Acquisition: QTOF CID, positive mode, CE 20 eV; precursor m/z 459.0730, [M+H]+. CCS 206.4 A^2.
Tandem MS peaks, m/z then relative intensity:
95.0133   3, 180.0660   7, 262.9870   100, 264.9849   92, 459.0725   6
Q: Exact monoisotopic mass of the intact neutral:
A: 458.0641
Q: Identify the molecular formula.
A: C22H20BrFN2O3
Q: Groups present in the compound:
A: amide; benzene ring; furan; aryl fluoride; aryl bromide
Q: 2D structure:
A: O=C(CCCNC(=O)c1ccco1)NC(c1ccccc1)c1ccc(Br)cc1F
Q: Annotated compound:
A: N-[(4-bromo-2-fluorophenyl)(phenyl)methyl]-4-[(furan-2-yl)formamido]butanamide
